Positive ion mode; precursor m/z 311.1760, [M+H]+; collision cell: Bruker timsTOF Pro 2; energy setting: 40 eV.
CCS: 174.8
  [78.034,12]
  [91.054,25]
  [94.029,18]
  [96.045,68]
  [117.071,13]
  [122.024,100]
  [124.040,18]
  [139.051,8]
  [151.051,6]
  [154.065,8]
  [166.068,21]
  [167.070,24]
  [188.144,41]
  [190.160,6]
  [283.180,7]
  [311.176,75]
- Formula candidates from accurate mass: C19H22N2O2 (+1.9 ppm), C9H23FN8OS (-4.0 ppm), C18H27ClO2 (-4.0 ppm), C14H20F2N6 (-9.8 ppm); 26 CHNOPSFCl formulas within 10 ppm
- Give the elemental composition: C19H22N2O2
- Elucidated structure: O=C(c1cc[nH]c(=O)c1)N1CCC(CCc2ccccc2)CC1
